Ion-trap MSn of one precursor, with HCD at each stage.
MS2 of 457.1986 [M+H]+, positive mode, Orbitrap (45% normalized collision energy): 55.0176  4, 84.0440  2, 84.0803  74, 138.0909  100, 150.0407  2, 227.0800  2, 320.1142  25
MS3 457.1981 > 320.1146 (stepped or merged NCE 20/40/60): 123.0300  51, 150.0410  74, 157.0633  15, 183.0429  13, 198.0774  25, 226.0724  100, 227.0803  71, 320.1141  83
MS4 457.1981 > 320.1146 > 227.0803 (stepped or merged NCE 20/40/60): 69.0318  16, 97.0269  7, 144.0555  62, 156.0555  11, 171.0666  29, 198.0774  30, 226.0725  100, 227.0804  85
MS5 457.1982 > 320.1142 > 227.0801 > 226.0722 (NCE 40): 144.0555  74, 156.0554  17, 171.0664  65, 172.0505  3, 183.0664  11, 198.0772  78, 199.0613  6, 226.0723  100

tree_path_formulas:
C25H25N6O3+ -(C8H11NO)-> C17H14N5O2+ -(C6H5O)-> C11H9N5O+ -(H)-> C11H8N5O+
Q: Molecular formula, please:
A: C25H24N6O3
Q: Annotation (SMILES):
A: C=CC(=O)N1CCCC(n2c(=O)n(-c3ccc(Oc4ccccc4)cc3)c3c(N)ncnc32)C1
